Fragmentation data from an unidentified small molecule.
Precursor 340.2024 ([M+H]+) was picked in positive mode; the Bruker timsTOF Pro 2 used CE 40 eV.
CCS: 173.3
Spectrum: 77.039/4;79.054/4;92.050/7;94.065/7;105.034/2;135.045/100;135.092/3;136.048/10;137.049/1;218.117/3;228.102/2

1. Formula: C20H25N3O2
2. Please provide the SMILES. CN(Cc1cccnc1)CC1CCN(Cc2cccc3c2OCO3)C1
3. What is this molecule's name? ({1-[(1,3-dioxaindan-4-yl)methyl]pyrrolidin-3-yl}methyl)(methyl)[(pyridin-3-yl)methyl]amine
